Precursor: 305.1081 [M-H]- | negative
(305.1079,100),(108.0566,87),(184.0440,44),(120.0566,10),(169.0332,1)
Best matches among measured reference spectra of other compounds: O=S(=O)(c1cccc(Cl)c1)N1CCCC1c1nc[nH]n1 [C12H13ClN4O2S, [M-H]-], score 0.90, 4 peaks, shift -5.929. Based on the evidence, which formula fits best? C14H18N4O2S. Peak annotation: 184.0440 C8H10NO2S-; 120.0566 C6H6N3-; 108.0566 C5H6N3-. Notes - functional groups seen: sulfonamide, benzene ring, pyrrolidine. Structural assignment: c1(C2CCCN2S(=O)(=O)c2ccc(C)cc2C)ncn[nH]1. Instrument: Bruker timsTOF Pro 2. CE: 20 eV. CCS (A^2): 166.6.
